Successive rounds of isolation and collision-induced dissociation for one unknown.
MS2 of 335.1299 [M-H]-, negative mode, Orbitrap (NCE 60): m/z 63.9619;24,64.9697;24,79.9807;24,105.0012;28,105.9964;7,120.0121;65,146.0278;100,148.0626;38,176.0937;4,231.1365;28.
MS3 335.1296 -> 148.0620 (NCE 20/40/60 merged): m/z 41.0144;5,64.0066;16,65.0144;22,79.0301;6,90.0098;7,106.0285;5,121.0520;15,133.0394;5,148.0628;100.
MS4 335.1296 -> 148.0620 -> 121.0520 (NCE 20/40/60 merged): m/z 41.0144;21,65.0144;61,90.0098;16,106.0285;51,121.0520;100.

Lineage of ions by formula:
C14H19N6O2S- -(C8H13NO2S)-> C6H6N5- -(CHN)-> C5H5N4-
- What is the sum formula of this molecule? C14H20N6O2S
- SMILES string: Cn1ncc2c(N3CCC(NS(=O)(=O)C4CC4)CC3)ncnc21
